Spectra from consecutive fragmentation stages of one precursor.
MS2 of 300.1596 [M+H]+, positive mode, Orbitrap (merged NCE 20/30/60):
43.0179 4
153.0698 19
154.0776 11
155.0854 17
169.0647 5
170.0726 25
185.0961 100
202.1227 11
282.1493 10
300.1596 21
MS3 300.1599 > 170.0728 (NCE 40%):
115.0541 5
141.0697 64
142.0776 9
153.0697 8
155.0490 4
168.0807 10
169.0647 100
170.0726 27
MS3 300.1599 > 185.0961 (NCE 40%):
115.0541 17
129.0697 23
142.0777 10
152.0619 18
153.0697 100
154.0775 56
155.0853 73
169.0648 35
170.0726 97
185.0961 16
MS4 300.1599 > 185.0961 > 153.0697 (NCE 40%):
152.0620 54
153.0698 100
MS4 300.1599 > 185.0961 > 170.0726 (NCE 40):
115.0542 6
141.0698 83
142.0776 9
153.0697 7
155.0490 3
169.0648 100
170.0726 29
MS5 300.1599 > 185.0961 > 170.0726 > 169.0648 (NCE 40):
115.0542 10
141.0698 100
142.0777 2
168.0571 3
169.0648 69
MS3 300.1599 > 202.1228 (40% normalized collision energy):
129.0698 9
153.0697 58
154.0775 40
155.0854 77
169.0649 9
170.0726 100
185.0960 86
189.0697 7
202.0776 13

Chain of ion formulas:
C18H22NO3+ -(C6H12NO2)-> C12H10O+
C18H22NO3+ -(C5H9NO2)-> C13H13O+ -(CH4O)-> C12H9+
C18H22NO3+ -(C5H9NO2)-> C13H13O+ -(CH3)-> C12H10O+ -(H)-> C12H9O+
C18H22NO3+ -(C5H6O2)-> C13H16NO+
Which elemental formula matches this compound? C18H21NO3. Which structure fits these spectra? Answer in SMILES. COc1ccc2ccccc2c1CCNC(=O)C1CC(O)C1.
